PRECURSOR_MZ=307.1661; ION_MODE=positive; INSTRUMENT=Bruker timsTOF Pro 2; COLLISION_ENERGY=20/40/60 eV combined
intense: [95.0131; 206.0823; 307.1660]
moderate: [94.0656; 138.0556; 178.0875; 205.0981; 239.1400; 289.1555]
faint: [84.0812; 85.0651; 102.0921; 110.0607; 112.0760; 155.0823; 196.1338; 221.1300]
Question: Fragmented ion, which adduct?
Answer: [M+H]+
Question: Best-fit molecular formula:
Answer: C16H22N2O4
Question: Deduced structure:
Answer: C1COC(CNC(=O)C2CCCN(C(=O)c3ccco3)C2)C1
